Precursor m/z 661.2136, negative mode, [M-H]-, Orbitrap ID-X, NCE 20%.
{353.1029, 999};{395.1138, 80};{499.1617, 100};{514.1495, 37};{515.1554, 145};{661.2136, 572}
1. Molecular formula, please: C32H38O15
2. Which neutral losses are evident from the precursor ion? C6H10O4 (an anhydro-deoxyhexose) to 515.1554, C6H10O5 (an anhydrohexose) to 499.1617
3. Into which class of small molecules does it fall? Flavonoids
4. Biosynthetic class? Shikimates and Phenylpropanoids > Flavonoids > Flavonols
5. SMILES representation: CC(C)=CCc1c(OC2OC(CO)C(O)C(O)C2O)cc(O)c2c(=O)c(OC3OC(C)C(O)C(O)C3O)c(-c3ccc(O)cc3)oc12
6. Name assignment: Epimedoside A
7. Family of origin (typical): Berberidaceae
